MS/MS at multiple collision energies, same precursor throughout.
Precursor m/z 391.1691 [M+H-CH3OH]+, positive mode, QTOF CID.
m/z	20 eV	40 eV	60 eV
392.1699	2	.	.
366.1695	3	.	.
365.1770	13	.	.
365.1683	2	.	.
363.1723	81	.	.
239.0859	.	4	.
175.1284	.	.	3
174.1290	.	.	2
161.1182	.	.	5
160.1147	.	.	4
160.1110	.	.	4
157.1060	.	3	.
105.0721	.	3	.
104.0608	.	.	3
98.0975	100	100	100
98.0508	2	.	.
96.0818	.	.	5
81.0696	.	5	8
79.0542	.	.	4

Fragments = 363.1723 C19H27N2O3S+; 98.0975 C6H12N+
Formula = C21H30N2O5S
Smiles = COC(=O)C1(NC(=O)CCc2ccc(S(=O)(=O)N3CCCC3)cc2)CCCCC1
